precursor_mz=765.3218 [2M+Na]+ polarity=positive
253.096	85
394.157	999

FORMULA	C20H25N3O2S
INSTRUMENT	Bruker timsTOF Pro 2
COLLISION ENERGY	stepped 20/40/60 eV
CCS	264.4
